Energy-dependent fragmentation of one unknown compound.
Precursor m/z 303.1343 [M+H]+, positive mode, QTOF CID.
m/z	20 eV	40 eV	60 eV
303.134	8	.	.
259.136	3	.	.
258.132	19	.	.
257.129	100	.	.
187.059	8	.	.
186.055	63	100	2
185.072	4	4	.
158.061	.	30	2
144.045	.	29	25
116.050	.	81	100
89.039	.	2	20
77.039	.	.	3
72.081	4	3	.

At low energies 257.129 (C15H17N2O2+) dominates the spectrum; 116.050 (C8H6N+) does so at high energies.
List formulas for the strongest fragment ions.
257.129 C15H17N2O2+; 186.055 C11H8NO2+; 158.061 C10H8NO+; 144.045 C9H6NO+; 116.050 C8H6N+
Q: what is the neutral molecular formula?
C16H18N2O4
Name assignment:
2-methyl-2-[(5-methyl-2-phenyl-1,3-oxazol-4-yl)formamido]butanoic acid
Write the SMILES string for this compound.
CCC(C)(NC(=O)c1nc(-c2ccccc2)oc1C)C(=O)O
